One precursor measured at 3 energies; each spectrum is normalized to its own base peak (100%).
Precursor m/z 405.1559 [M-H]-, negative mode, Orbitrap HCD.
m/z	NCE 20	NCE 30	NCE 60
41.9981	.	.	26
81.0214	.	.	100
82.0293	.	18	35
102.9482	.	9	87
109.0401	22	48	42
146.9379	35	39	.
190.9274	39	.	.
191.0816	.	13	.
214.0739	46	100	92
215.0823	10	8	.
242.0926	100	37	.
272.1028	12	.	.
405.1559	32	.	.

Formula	C22H22N4O4
Smiles	COc1ccccc1CNC(=O)Cn1nc(C(=O)Nc2ccc(C)cc2)ccc1=O
